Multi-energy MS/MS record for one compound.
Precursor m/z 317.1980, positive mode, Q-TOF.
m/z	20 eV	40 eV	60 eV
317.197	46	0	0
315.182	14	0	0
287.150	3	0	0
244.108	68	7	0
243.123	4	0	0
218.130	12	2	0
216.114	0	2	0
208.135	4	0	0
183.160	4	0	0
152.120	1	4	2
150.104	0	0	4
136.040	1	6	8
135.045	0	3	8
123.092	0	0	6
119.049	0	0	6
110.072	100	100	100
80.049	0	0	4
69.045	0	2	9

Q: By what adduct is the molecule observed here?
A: [M+H]+
Q: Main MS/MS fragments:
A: 244.108 C13H14N3O2+; 218.130 C12H16N3O+; 110.072 C5H8N3+
Q: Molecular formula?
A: C17H24N4O2
Q: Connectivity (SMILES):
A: Cc1ccc(OCc2nnc(C)n2C)c(C(=O)NCC(C)C)c1
